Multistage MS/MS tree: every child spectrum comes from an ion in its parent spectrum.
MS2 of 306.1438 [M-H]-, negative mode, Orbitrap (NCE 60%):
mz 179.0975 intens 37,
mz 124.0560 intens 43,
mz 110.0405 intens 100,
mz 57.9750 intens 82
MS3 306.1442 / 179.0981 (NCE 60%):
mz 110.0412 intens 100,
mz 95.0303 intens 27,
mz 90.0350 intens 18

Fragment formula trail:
C16H21FN3S-, minus C6H9NS gives C10H12FN2-
Based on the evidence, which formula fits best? C16H22FN3S. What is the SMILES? Fc1ccc(N2CCN(C(=S)NC3CCCC3)CC2)cc1.
